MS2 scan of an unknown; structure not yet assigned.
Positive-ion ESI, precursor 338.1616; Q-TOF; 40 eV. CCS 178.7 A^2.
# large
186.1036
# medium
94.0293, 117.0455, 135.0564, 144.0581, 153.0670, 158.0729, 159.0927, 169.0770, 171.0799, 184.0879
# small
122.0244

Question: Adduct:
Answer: [M+H]+
Question: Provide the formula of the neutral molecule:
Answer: C18H19N5O2
Question: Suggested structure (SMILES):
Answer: CNC(=O)c1cc(OC2CCN(c3nccc(C)c3C#N)C2)ccn1
